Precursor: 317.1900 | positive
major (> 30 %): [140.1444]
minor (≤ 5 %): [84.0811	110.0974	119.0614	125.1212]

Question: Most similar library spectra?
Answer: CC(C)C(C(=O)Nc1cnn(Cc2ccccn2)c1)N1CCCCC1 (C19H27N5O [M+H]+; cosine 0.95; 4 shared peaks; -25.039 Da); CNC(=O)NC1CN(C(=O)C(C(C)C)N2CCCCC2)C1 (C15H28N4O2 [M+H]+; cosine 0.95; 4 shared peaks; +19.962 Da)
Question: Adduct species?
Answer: [M+H]+
Question: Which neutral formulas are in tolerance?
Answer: C15H28N2O3S (+2.1 ppm), C10H23F3N6O2 (-2.3 ppm), C12H27ClF2N4O (-4.5 ppm), C10H26F2N6OS (-9.4 ppm); 21 CHNOPSFCl formulas within 10 ppm
Question: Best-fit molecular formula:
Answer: C15H28N2O3S
Question: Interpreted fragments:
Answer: 140.1444 C9H18N+, 84.0811 C5H10N+
Question: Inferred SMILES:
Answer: CC(C)C(C(=O)NC1CCCS(=O)(=O)C1)N1CCCCC1
Question: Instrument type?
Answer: Bruker timsTOF Pro 2
Question: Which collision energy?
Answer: 40 eV
Question: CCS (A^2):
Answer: 174.8
